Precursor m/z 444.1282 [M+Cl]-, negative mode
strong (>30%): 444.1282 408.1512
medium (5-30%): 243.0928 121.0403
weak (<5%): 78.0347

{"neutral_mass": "409.1602", "candidate_formulas": "C16H26F2N3O5P (+2.4 ppm), C11H28ClN5O9 (+3.0 ppm), C23H21F2N3O2 (-3.4 ppm), C17H29ClFN3O3S (-3.5 ppm), C15H30F3NO4S2 (+4.8 ppm); 68 CHNOPSFCl formulas within 5 ppm", "formula": "C23H21F2N3O2", "smiles": "Cc1cc(CNC(=O)c2cncc(C(=O)NCc3ccc(F)c(C)c3)c2)ccc1F", "instrument": "Orbitrap ID-X, MSn scans merged into one pseudo-MS2", "collision_energy": "merged NCE 20/30/40/60"}
